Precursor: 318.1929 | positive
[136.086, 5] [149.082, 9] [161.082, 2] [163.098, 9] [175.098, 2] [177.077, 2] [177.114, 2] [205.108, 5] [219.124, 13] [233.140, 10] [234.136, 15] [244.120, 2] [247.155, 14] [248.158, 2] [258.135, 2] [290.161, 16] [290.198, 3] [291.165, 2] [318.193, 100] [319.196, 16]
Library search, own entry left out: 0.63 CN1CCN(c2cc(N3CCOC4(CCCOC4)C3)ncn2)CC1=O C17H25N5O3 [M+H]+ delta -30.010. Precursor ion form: [M+H]+. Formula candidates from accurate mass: C16H23N5O2 (+1.4 ppm), C11H26F3N5S (-1.5 ppm), C14H28N3O3P (-3.8 ppm), C13H27N5O2S (-9.2 ppm); 15 CHNOPSFCl formulas within 10 ppm. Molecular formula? C16H23N5O2. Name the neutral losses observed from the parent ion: C2H4 (ethylene) to 290.161. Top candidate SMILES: C1CN(c2cc(N3CCN(C)C(=O)C3)ncn2)CC2(CCC2)O1. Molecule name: 1-methyl-4-(6-{5-oxa-8-azaspiro[3.5]nonan-8-yl}pyrimidin-4-yl)piperazin-2-one. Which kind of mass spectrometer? Bruker timsTOF Pro 2. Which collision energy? stepped 20/40/60 eV. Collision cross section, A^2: 182.3.
